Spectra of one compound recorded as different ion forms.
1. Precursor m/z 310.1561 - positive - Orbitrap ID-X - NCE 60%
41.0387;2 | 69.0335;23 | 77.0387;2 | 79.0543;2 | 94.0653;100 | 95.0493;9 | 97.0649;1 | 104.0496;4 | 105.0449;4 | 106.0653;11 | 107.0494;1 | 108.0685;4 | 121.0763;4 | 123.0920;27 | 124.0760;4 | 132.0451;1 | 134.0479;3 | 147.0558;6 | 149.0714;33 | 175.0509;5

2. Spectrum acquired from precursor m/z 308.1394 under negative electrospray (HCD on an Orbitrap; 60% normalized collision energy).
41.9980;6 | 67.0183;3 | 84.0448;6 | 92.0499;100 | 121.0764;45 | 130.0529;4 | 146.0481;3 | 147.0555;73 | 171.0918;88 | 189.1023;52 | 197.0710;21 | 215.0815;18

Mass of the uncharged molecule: 309.1488 from 310.1561 as [M+H]+, 309.1467 from 308.1394 as [M-H]-.
1. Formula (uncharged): C18H19N3O2
2. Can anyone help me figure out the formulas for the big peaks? from the [M-H]- precursor, 189.1023 C11H13N2O-; 171.0918 C11H11N2-; 147.0555 C8H7N2O-; 121.0764 C7H9N2-; 92.0499 C6H6N-
3. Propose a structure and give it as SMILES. C(=O)(Nc1ccccc1)Nc1cccc(NC(=O)C2CC2)c1C
